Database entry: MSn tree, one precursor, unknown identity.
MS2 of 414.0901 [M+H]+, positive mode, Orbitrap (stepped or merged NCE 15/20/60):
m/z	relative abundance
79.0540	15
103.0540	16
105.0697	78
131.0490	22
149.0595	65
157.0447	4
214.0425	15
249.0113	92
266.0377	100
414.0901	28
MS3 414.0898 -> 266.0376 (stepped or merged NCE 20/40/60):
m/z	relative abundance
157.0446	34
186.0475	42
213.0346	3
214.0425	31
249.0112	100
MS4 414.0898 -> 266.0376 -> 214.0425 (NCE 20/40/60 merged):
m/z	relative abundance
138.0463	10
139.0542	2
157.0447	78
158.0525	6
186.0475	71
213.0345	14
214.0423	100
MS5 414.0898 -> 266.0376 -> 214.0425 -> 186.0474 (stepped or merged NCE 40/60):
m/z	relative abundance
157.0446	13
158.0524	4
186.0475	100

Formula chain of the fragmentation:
C22H18ClFNO4+ -(C9H8O2)-> C13H10ClFNO2+
FORMULA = C22H17ClFNO4
CLASS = Benzenoids > Benzene and substituted derivatives > Benzoic acids and derivatives
SMILES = CC(NC(=O)c1cc(Cl)ccc1Oc1ccc(F)cc1)c1ccc(C(=O)O)cc1
